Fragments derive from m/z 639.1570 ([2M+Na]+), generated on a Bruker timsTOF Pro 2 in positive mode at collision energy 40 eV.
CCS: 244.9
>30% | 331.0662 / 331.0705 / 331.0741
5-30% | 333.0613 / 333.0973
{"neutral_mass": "308.0831", "formula": "C14H16N2O4S"}
